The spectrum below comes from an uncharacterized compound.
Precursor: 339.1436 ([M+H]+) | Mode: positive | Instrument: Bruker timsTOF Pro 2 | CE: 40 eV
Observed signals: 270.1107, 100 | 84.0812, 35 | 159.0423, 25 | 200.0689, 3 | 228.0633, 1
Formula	C16H17F3N4O
Rdbe	9
Smiles	C(C1CCCN1C(=O)Cc1cccc(C(F)(F)F)c1)n1ccnn1
